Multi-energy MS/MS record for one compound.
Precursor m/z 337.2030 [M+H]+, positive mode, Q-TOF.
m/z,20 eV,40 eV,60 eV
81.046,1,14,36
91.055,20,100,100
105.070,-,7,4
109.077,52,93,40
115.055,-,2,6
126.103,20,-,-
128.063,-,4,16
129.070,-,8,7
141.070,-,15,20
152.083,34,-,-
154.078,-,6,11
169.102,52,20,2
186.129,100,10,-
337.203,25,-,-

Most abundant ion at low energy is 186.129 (C13H16N+); at high energy it is 91.055 (C7H7+).
Q: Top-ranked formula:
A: C20H24N4O
Q: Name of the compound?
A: N-[(1-ethyl-1H-pyrazol-3-yl)methyl]-3-phenyl-8-azabicyclo[3.2.1]oct-2-ene-8-carboxamide
Q: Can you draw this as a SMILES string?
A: CCn1ccc(CNC(=O)N2C3C=C(c4ccccc4)CC2CC3)n1
